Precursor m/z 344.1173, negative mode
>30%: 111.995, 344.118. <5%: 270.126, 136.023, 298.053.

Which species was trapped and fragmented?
[M-H]-
Which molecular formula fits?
C18H20ClN3O2
Write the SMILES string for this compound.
COc1ccccc1N1CCC(CNC(=O)c2ccncc2Cl)C1
Instrument:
Bruker timsTOF Pro 2
Which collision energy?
20 eV
Collision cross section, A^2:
185.4
